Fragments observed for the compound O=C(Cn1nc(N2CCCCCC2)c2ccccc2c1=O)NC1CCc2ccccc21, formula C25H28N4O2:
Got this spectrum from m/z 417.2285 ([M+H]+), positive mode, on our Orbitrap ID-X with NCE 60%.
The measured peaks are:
**above 30% of base peak** 117.0695 [C9H9+]; 229.1334
**5-30%** 115.0539 [C9H7+]; 256.1443 [C15H18N3O+]
**below 5%** 55.0540 [C4H7+]; 130.0285 [C8H4NO+]; 147.0549 [C8H7N2O+]; 159.0549 [C9H7N2O+]
